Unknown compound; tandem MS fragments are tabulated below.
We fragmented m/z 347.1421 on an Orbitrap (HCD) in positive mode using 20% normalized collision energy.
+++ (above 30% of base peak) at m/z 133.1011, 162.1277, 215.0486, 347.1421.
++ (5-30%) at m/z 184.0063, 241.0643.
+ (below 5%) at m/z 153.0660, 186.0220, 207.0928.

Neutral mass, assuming [M+H]+: 347.1421 - 1.0073 = 346.1348 Da.
Mass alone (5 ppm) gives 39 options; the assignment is C18H22N2O3S, error -0.8 ppm, RDBE 9.
Interpreting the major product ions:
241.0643 C10H13N2O3S+, loss of C8H10
215.0486 C8H11N2O3S+, loss of C10H12
186.0220 C7H8NO3S+, loss of C11H15N
184.0063 C7H6NO3S+, loss of C11H17N
162.1277 C11H16N+, loss of C7H7NO3S
133.1011 C10H13+, loss of C8H10N2O3S
This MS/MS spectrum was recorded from Cc1ccc(C)c(C(C)N(C)C(=O)c2ccc(S(C)(=O)=O)nc2)c1, which has the formula C18H22N2O3S.
